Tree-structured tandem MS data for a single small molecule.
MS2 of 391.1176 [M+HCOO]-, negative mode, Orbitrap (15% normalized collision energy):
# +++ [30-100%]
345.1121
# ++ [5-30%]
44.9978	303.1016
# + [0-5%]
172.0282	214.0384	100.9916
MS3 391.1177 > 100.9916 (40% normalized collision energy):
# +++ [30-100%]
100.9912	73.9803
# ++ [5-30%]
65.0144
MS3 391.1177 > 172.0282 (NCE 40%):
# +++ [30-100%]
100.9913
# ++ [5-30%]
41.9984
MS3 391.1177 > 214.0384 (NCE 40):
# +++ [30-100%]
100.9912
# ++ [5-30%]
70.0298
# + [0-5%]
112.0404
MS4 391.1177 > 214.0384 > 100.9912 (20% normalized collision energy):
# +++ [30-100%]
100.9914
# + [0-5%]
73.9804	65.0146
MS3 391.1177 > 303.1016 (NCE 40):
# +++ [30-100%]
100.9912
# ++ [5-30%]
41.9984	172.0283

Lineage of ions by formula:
C18H20ClN4O4- -(C15H18N2O4)-> C3H2ClN2-
C18H20ClN4O4- -(C12H13NO3)-> C6H7ClN3O-
C18H20ClN4O4- -(C3H4O3)-> C15H16ClN4O-
Q: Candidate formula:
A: C17H19ClN4O2
Q: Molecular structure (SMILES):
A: CC(=O)N1CCC(NC(=O)CCn2cc(Cl)cn2)c2ccccc21
